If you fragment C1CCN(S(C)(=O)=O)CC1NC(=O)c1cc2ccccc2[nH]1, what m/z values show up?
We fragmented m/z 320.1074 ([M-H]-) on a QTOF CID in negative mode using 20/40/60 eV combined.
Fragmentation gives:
strong (>30%): 116.0511 [C8H6N-] 242.1301 [C14H16N3O-] 320.1081 [C15H18N3O3S-]
medium (5-30%): 93.9973 [CH4NO2S-] 159.0570 [C9H7N2O-] 225.1041 [C14H13N2O-]
weak (<5%): 78.9739 [HNO2S-] 141.0458 [C9H5N2-]
